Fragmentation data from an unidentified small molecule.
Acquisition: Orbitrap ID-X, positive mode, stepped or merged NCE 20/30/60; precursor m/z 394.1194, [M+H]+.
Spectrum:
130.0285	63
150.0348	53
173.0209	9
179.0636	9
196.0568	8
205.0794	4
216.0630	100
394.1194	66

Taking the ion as [M+H]+, the neutral mass is 394.1194 - 1.0073 = 393.1121 Da.
For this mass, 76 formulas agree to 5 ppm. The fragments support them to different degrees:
C11H14F3N9O4 +0.1 ppm, 100%
C19H18F3N3OS -0.4 ppm, 100%
C14H24N3O6PS -0.6 ppm, 100%
Fragment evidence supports C19H18F3N3OS and C11H14F3N9O4 equally; accepted formula C19H18F3N3OS at -0.4 ppm with RDBE 11.
Interpreting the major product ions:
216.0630 C10H9F3NO+, loss of C9H10N2S
205.0794 C11H13N2S+, loss of C8H6F3NO
196.0568 C10H8F2NO+, loss of C9H11FN2S
179.0636 C9H11N2S+, loss of C10H8F3NO
173.0209 C8H4F3O+, loss of C11H15N3S
150.0348 C8H5FNO+, loss of C11H14F2N2S
130.0285 C8H4NO+, loss of C11H15F3N2S
Rough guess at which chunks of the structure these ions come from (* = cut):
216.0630 *CCNC(=O)c1ccccc1C(F)(F)F
205.0794 *CCn1nc(C)c(-c2cccs2)c1C
179.0636 *n1nc(C)c(-c2cccs2)c1C
173.0209 *C(=O)c1ccccc1C(F)(F)F
Structure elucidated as Cc1nn(CCNC(=O)c2ccccc2C(F)(F)F)c(C)c1-c1cccs1; its formula is C19H18F3N3OS.
